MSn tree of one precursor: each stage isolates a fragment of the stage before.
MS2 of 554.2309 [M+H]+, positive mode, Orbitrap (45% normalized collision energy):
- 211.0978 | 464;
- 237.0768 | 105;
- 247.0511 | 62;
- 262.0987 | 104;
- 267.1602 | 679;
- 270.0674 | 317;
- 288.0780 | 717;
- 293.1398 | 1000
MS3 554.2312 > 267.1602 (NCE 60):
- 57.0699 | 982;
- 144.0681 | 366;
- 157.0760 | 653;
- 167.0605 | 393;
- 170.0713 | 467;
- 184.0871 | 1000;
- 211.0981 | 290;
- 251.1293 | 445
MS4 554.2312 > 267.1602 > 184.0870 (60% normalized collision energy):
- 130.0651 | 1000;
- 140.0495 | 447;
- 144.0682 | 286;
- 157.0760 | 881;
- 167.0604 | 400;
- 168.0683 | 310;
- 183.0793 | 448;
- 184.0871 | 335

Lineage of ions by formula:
C30H29FN7O3+ -(C14H10FN3O3)-> C16H19N4+
Neutral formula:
C30H28FN7O3
Tentative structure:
c1cc(Oc2ccc(NC(=O)Nc3cc(C(C)(C)C)nn3-c3ccc4ncccc4c3)c(F)c2)cc(C(=O)NC)n1
Name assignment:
Rebastinib
